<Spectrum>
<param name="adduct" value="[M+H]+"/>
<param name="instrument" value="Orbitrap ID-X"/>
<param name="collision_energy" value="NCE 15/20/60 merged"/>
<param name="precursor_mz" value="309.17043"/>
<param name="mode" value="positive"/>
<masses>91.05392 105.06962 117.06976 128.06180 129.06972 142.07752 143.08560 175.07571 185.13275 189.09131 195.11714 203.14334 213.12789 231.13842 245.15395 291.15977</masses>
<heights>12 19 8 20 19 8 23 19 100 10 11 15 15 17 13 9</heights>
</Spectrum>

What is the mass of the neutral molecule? 308.1624. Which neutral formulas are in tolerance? C10H24N6O3S (+0.3 ppm), C14H25FO6 (-1.2 ppm), C18H20N4O (-1.8 ppm), C17H24O5 (+2.5 ppm); 12 CHNOPSFCl formulas within 5 ppm. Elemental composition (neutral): C17H24O5. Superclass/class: Lipids and lipid-like molecules > Prenol lipids > Terpene lactones. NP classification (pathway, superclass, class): Terpenoids / Sesquiterpenoids / Germacrane sesquiterpenoids. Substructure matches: ester; lactone; alcohol. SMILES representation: C=C1C(=O)OC2CC(C)=C(C(C)CCCOC(C)=O)C(O)C12. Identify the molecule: Inulicin. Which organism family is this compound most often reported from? Asteraceae.
